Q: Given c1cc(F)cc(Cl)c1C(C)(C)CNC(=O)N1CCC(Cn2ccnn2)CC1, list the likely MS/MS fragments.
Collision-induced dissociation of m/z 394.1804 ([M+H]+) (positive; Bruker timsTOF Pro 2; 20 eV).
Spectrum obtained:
idx, m/z (Th), INTENSITY, Annotation
1, 394.1812, 100, C19H26ClFN5O+
2, 98.0966, 80, C6H12N+
3, 167.1296, 71, C8H15N4+
4, 325.1484, 39, C17H23ClFN2O+
5, 193.1087, 30, C9H13N4O+
6, 165.1027, 18, 
7, 139.1232, 13, C8H15N2+
